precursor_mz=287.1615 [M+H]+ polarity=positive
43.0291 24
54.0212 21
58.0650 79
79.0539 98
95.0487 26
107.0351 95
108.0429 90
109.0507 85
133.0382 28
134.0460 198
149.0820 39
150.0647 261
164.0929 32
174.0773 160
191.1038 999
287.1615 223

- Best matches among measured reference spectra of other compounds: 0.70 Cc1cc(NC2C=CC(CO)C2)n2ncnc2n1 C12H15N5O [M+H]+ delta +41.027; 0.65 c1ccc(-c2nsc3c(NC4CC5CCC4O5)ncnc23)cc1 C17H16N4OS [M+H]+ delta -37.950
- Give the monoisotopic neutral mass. 286.1542
- Predicted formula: C14H18N6O
- Molecule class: Nucleosides, nucleotides, and analogues > Nucleoside and nucleotide analogues > Cyclopentyl nucleosides
- functional_groups: alcohol, imidazole, pyrimidine
- What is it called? abacavir
- Give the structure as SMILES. Nc1nc(NC2CC2)c2ncn(C3C=CC(CO)C3)c2n1
- Which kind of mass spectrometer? Orbitrap ID-X, MSn scans merged into one pseudo-MS2
- Collision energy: NCE 20/30/40/60 merged
